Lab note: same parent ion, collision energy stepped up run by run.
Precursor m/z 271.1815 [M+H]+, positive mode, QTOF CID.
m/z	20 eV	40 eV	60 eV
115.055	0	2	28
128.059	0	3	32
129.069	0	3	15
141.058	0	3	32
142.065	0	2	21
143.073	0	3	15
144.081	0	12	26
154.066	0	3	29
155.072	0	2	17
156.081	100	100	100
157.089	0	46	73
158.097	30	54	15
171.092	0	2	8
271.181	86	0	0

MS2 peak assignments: 158.097 C11H12N+; 157.089 C11H11N+; 156.081 C11H10N+; 155.072 C11H9N+; 154.066 C11H8N+; 144.081 C10H10N+; 143.073 C10H9N+; 142.065 C10H8N+. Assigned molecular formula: C17H22N2O. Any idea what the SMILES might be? Cc1ccc2cc(CNC(C)C3CCOC3)ccc2n1.
